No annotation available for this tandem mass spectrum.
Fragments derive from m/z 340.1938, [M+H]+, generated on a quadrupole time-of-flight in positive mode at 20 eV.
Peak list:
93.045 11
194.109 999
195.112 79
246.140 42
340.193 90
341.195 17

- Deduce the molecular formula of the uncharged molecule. C19H22FN5
- Give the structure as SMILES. N1(Cc2cncnc2)CC(F)CC1CN(C)Cc1cccc(C#N)c1
